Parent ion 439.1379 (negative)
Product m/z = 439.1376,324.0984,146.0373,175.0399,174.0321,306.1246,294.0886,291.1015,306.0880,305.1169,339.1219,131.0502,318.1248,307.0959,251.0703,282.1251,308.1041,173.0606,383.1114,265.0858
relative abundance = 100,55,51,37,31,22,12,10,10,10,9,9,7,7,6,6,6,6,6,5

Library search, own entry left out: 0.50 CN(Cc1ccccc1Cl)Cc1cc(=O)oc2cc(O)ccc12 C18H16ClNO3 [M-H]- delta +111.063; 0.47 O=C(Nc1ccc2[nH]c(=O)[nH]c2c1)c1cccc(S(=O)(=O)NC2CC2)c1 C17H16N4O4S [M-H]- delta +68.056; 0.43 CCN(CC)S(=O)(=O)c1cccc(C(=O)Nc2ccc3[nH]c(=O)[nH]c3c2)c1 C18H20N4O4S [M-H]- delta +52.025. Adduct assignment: [M-H]-. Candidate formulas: C19H25ClN4O6 (-2.5 ppm), C24H24O8 (-4.4 ppm), C21H21FN6O2S (+4.8 ppm); 130 CHNOPSFCl formulas within 5 ppm. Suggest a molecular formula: C24H24O8. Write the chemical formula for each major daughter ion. 324.0984 C19H16O5-, 306.1246 C20H18O3-, 175.0399 C10H7O3-, 174.0321 C10H6O3-, 146.0373 C9H6O2-. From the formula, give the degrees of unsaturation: 13. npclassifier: Polyketides; Aromatic polyketides; Depsidones. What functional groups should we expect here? carboxylic acid; lactone; phenol; alcohol; methoxy; benzene ring. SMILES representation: CC=C(C)c1cc(OC)c(C)c2c1Oc1c(CO)c(O)cc(C(C)=CC(=O)O)c1C(=O)O2. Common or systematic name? Auranticin A. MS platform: Orbitrap ID-X, MSn scans merged into one pseudo-MS2. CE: merged NCE 20/40/45/60.
